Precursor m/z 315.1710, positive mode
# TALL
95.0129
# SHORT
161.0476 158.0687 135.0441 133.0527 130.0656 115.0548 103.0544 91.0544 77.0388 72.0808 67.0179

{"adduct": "[M+H]+", "candidate_formulas": "C18H22N2O3 (+2.2 ppm), C15H29ClF2S (-3.0 ppm), C14H26F3O2P (+4.7 ppm), C15H26N2O3S (-8.6 ppm), C11H27FN4OS2 (+8.6 ppm); 36 CHNOPSFCl formulas within 10 ppm", "formula": "C18H22N2O3", "fragments": "95.0129 C5H3O2+", "smiles": "C(CNC(=O)c1ccco1)(c1ccccc1OC)N1CCCC1", "instrument": "Bruker timsTOF Pro 2", "collision_energy": "60 eV", "ccs": "170.7"}
